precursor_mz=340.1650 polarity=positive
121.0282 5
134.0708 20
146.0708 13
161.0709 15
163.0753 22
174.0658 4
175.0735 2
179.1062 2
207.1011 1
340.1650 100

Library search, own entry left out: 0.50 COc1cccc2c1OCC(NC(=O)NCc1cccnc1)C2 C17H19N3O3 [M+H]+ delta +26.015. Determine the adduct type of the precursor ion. [M+H]+. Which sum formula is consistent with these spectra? C19H21N3O3. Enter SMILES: CCCCOc1cccc(OCC(=O)Nc2nc3ccccc3[nH]2)c1. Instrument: Orbitrap ID-X. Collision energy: NCE 20%.
